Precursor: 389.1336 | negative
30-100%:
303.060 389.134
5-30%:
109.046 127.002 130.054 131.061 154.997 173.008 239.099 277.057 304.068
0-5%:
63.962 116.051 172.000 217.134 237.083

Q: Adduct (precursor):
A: [M-H]-
Q: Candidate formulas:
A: C15H24ClFN6OS (+1.0 ppm), C20H23FN2O3S (-1.2 ppm), C14H23ClN6O5 (-2.5 ppm), C28H19FO (-2.9 ppm), C15H18F4N6O2 (-4.8 ppm); 66 CHNOPSFCl formulas within 5 ppm
Q: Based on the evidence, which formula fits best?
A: C20H23FN2O3S
Q: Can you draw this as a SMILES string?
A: Cc1cc(F)ccc1S(=O)(=O)Nc1ccc2c(c1)N(C(=O)C(C)(C)C)CC2
Q: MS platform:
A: Orbitrap ID-X, MSn scans merged into one pseudo-MS2
Q: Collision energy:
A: NCE 20/40/60 merged
